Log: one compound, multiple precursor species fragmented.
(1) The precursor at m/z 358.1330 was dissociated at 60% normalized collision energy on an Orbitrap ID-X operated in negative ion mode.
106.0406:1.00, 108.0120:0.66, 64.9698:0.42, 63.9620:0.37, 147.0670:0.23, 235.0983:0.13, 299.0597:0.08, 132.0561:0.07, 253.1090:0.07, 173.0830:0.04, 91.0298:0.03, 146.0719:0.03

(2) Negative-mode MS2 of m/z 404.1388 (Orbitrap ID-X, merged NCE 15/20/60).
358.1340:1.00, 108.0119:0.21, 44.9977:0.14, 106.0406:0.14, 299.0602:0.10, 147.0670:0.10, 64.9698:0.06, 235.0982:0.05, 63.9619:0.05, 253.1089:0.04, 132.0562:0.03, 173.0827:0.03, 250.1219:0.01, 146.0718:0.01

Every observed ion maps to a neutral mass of 359.1403 from 358.1330 as [M-H]-, 359.1406 from 404.1388 as [M+HCOO]-.
{"formula": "C17H21N5O2S", "fragments": "from the [M+HCOO]- precursor, 358.1340 C17H20N5O2S-; 299.0602 C14H11N4O2S-; 147.0670 C7H7N4-; 108.0119 C2H6NO2S-; 64.9698 HO2S-", "smiles": "Cc1cc2c(NC(C)c3cccc(S(=O)(=O)N(C)C)c3)nccn2n1", "name": "N,N-dimethyl-3-[1-({2-methylpyrazolo[1,5-a]pyrazin-4-yl}amino)ethyl]benzene-1-sulfonamide"}
